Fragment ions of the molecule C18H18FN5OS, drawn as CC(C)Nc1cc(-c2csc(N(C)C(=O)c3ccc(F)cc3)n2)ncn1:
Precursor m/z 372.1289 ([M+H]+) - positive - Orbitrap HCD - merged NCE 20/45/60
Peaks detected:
abundant, > 30 %: m/z 123.024 [C7H4FO+] 372.129 [C18H19FN5OS+]
less abundant, 5–30 %: m/z 113.040 136.056 [C8H7FN+]
